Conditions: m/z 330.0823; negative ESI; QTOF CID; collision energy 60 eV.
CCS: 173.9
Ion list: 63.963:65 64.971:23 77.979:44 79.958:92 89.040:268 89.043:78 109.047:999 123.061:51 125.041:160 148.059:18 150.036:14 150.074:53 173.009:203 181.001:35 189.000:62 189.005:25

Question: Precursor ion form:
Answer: [M-H]-
Question: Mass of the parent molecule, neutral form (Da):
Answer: 331.0890
Question: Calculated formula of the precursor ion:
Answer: C14H17FNO5S-
Question: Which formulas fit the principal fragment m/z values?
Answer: 173.009 C7H6FO2S-, 109.047 C7H6F-, 89.040 C7H5-
Question: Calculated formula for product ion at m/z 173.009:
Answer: C7H6FO2S-
Question: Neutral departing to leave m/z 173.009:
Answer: C7H11NO3
Question: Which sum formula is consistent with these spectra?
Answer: C14H18FNO5S
Question: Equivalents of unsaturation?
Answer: 6
Question: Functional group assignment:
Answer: carboxylic acid; sulfonamide; benzene ring; morpholine; aryl fluoride
Question: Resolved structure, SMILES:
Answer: Cc1ccc(S(=O)(=O)N2CC(C)(C)OCC2C(=O)O)cc1F
